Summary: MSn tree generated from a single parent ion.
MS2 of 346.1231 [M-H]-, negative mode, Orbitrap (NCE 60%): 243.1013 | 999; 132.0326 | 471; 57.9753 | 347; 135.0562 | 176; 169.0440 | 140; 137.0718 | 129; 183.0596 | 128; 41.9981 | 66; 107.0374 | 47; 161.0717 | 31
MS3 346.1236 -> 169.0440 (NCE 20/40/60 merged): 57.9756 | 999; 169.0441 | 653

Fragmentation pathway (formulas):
C17H20N3O3S- -(C10H11NO2)-> C7H9N2OS-
What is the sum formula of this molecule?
C17H21N3O3S
Which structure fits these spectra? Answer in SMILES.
c1cc(OCC)ccc1NC(=O)CSc1nc(=O)cc(CCC)[nH]1
